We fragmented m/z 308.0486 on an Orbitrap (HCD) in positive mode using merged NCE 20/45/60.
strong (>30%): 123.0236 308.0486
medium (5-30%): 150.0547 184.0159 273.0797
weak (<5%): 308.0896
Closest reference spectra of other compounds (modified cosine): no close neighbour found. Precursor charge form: [M+H]+. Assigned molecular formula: C15H11ClFNO3. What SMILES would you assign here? c1(NC(=O)c2ccccc2F)cc2c(cc1Cl)OCCO2.
